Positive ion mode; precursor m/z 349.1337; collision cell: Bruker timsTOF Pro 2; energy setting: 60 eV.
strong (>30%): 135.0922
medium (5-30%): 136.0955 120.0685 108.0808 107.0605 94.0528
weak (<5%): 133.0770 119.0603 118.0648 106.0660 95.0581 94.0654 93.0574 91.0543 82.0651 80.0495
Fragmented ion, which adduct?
[M+H]+
Molecular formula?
C16H20N4O3S
Assigned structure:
CN(Cc1cn2c(n1)CCCC2)S(=O)(=O)c1cccc(C(N)=O)c1
